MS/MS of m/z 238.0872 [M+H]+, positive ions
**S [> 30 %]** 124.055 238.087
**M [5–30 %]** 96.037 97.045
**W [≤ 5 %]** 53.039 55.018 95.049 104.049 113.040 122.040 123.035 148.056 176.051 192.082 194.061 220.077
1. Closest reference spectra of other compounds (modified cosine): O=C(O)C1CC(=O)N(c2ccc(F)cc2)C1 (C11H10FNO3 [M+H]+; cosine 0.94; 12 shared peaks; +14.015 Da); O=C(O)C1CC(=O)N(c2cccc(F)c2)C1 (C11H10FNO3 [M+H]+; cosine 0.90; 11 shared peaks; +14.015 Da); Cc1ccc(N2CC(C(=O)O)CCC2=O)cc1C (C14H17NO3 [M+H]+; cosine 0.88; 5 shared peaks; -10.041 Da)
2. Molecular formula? C12H12FNO3
3. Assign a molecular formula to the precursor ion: C12H13FNO3+
4. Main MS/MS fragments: 124.055 C7H7FN+; 97.045 C6H6F+; 96.037 C6H5F+
5. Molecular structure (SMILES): O=C(O)C1CCC(=O)N(c2cccc(F)c2)C1
6. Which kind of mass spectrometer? Orbitrap ID-X
7. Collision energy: NCE 20/30/60 merged
